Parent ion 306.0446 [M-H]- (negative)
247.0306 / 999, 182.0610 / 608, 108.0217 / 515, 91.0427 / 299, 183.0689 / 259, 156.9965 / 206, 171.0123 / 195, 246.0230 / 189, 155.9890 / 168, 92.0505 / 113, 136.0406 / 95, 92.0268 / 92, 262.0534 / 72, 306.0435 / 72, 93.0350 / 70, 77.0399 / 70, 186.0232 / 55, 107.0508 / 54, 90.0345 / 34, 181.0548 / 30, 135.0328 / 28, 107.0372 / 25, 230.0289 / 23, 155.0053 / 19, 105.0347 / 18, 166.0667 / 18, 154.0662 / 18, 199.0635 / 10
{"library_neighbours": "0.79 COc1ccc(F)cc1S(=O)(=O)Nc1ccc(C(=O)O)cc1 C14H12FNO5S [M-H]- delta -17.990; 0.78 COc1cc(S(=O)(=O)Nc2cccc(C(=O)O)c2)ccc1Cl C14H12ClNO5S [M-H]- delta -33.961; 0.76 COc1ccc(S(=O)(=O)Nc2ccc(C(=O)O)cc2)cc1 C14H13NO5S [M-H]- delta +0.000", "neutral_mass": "307.0514", "candidate_formulas": "C14H13NO5S (+1.4 ppm), C9H16F3NO3S2 (-1.6 ppm), C9H14ClF4N3S (-4.7 ppm), C13H16Cl2FNO2 (-7.6 ppm), C12H12F3NO3S (+9.4 ppm); 63 CHNOPSFCl formulas within 10 ppm", "formula": "C14H13NO5S", "fragments": "247.0306 C12H9NO3S-; 246.0230 C12H8NO3S-; 171.0123 C7H7O3S-; 156.9965 C6H5O3S-; 155.9890 C6H4O3S-; 136.0406 C7H6NO2-; 92.0505 C6H6N-; 91.0427 C6H5N-", "rdbe": "9", "smiles": "COc1ccccc1S(=O)(=O)Nc1cccc(C(=O)O)c1", "name": "3-(2-methoxybenzenesulfonamido)benzoic acid", "instrument": "Bruker timsTOF Pro 2", "collision_energy": "40 eV", "ccs": "164.7"}
